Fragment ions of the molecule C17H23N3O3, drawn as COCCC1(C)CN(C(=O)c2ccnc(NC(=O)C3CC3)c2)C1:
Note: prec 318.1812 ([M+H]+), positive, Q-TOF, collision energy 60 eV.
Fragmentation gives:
66.0343 4
69.0339 12
78.0344 7
79.0547 3
90.0337 2
93.0451 11
94.0529 100
105.0450 3
106.0288 2
121.0394 7
122.0479 7
123.0557 4
133.0399 3
138.0672 2
150.0665 55
162.0796 2
